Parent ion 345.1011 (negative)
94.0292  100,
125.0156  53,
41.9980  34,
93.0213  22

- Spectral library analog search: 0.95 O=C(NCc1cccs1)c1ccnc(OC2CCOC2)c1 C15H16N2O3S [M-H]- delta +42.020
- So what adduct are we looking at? [M-H]-
- What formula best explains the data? C18H19ClN2O3
- Report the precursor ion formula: C18H18ClN2O3-
- Which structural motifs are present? amide; benzene ring; pyridine; aryl chloride
- Annotation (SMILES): O=C(NCCc1ccc(Cl)cc1)c1ccnc(OC2CCOC2)c1
- Instrument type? Orbitrap ID-X
- Which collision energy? NCE 45
